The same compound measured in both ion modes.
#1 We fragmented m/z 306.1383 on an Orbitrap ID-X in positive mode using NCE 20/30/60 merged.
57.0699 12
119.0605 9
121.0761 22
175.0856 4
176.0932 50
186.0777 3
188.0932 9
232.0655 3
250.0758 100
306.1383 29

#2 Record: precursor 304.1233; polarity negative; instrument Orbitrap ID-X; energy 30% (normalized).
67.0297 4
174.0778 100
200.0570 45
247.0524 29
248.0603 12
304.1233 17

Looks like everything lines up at 305.1310 from 306.1383 as [M+H]+, 305.1306 from 304.1233 as [M-H]- neutral.
Elemental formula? C14H19N5OS
Product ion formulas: from the [M-H]- precursor, 248.0603 C10H10N5OS-, 247.0524 C10H9N5OS-, 200.0570 C9H6N5O-, 174.0778 C8H8N5-
Identify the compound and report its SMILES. Cc1cccc(-c2nc(NC(=O)CSC(C)(C)C)n[nH]2)n1
